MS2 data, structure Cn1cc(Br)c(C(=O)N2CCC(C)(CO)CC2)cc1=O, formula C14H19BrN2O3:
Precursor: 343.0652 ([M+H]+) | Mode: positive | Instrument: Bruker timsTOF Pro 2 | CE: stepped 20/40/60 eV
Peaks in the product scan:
High (30-100%): m/z 213.9504 343.0662
Mid (5-30%): m/z 157.9610 185.9558 187.9715
Low (0-5%): m/z 155.9450 215.9607 325.0552
Collision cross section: 174.0
